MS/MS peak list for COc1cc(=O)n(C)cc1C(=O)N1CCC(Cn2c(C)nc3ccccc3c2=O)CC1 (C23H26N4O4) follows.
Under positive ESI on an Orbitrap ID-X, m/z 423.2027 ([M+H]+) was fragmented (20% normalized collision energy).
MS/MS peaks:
98.0959 | 5 C6H12N+
150.0657 | 5
166.0499 | 100 C8H8NO3+
274.1439 | 2
284.1400 | 6 C16H18N3O2+
423.2027 | 25 C23H27N4O4+
